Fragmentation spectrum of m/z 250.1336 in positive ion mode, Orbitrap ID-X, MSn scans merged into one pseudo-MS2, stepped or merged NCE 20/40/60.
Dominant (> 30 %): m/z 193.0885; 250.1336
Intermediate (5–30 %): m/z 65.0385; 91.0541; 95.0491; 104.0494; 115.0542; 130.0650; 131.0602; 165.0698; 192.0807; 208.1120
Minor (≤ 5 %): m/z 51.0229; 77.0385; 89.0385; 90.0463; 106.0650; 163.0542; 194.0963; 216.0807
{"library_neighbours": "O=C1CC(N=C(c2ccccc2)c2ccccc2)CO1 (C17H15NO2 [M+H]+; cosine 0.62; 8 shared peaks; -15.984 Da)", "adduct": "[M+H]+", "formula": "C16H15N3", "fragments": "193.0885 C14H11N+, 131.0602 C8H7N2+, 91.0541 C7H7+", "rdbe": "11", "class": "Benzazepines / Dibenzazepines", "smiles": "NC1=NCC2c3ccccc3Cc3ccccc3N12", "name": "epinastine"}
